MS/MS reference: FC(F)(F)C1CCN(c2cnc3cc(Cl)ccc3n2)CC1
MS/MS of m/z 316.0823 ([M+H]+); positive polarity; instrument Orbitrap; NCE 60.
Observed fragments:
#Product m/z|Height %|Ion
77.0196|13|C3H3F2+
97.0446|27|C6H6F+
138.0104|15|
152.0679|26|C6H9F3N+
163.0056|46|C8H4ClN2+
165.0213|100|C8H6ClN2+
179.0243|20|C8H6ClN3+
180.0322|40|C8H7ClN3+
192.0321|34|C9H7ClN3+
204.0322|20|C10H7ClN3+
256.0635|14|C14H11ClN3+
276.0699|15|C14H12ClFN3+
286.0354|20|C12H8ClF3N3+
314.0665|87|
316.0820|82|C14H14ClF3N3+
